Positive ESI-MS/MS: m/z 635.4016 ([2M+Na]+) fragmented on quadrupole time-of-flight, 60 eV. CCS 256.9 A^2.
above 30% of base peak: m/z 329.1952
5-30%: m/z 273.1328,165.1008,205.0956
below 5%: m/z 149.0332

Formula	C16H26N4O2
Smiles	Cc1cc(C(=O)N(CC(N)=O)C2CCCC2)nn1C(C)(C)C
